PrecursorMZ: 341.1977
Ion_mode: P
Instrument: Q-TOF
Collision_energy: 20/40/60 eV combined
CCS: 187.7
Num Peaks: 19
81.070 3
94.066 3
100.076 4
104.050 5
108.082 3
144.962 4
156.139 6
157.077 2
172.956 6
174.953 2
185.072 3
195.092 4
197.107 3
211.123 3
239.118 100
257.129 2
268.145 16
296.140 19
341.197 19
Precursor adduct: [M+H]+
Empirical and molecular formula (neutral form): C19H24N4O2
What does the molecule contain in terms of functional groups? amide, benzene ring, imidazole
Connectivity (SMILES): CCNC(=O)CNC(=O)c1nc(-c2ccccc2)n2c1CCCCC2
Compound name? N-ethyl-2-({3-phenyl-5H,6H,7H,8H,9H-imidazo[1,5-a]azepin-1-yl}formamido)acetamide
